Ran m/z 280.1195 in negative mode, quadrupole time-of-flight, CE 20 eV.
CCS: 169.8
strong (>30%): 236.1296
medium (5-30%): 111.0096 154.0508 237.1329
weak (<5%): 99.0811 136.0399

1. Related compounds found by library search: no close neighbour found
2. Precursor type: [M-H]-
3. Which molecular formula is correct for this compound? C14H19NO5
4. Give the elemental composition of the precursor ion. C14H18NO5-
5. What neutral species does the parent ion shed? CO2 (carbon dioxide) to 236.1296
6. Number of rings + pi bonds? 6
7. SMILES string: CC(C)CC1COCCN1C(=O)c1ccc(C(=O)O)o1
